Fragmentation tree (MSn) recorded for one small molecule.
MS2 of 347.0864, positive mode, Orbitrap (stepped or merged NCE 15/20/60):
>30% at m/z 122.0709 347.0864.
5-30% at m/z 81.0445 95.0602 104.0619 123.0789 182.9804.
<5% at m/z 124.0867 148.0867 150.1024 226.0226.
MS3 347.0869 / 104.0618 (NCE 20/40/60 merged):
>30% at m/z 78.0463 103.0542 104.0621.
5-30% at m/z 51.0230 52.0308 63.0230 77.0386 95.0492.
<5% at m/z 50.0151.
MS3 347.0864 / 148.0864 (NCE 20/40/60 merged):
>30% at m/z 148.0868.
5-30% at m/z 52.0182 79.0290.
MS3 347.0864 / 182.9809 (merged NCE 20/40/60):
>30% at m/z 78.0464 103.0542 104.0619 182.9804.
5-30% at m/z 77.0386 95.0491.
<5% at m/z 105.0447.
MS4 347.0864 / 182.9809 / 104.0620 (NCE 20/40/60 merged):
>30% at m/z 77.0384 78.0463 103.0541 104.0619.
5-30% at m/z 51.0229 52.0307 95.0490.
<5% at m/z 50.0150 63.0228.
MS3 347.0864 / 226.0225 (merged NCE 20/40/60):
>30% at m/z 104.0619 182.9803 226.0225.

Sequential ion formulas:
C16H20BrN4+, minus C8H12BrN4 gives C8H8+
C16H20BrN4+, minus C8H10BrN gives C8H10N3+
C16H20BrN4+, minus C8H12N4 gives C8H8Br+, minus Br gives C8H8+
C16H20BrN4+, minus C6H7N3 gives C10H13BrN+
1. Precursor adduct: [M+H]+
2. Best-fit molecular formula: C16H19BrN4
3. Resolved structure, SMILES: Brc1ccc(CCN2CCN(c3ccncn3)CC2)cc1
4. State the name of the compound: 4-{4-[2-(4-bromophenyl)ethyl]piperazin-1-yl}pyrimidine
